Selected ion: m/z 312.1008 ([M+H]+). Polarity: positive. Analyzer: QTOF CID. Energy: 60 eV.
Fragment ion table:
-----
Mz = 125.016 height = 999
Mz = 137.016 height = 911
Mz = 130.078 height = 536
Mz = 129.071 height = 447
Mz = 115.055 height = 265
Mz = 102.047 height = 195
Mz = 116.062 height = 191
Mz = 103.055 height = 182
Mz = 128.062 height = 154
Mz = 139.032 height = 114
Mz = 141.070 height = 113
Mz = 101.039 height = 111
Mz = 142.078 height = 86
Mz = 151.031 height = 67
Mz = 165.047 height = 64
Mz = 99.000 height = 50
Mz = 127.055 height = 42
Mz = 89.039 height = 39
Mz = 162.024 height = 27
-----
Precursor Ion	C15H19ClNO4+
Fragments	137.016 C8H6Cl+, 130.078 C10H10+, 129.071 C10H9+, 125.016 C7H6Cl+, 115.055 C9H7+
Formula	C15H18ClNO4
Rdbe	7
Smiles	CN(CC(=O)O)C(=O)C1(c2ccc(Cl)cc2)CCOCC1
